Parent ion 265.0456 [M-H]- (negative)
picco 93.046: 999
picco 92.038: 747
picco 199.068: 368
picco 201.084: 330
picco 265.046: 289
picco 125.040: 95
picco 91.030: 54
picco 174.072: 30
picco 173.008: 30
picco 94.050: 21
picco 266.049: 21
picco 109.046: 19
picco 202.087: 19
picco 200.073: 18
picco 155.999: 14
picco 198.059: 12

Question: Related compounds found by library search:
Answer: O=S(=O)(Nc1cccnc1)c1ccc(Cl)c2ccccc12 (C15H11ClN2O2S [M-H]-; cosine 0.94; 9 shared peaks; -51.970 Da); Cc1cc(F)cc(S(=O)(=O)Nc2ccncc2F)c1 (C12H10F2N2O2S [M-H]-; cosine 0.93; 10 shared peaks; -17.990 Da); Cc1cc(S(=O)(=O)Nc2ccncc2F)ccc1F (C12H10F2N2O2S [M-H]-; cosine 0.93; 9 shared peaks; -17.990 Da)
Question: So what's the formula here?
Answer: C12H11FN2O2S
Question: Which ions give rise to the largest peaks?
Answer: 93.046 C5H5N2-, 92.038 C5H4N2-, 91.030 C5H3N2-
Question: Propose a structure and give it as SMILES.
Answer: Cc1cc(S(=O)(=O)Nc2ccncc2)ccc1F
Question: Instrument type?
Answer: Bruker timsTOF Pro 2
Question: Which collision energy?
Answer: 40 eV
Question: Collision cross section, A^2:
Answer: 156.2
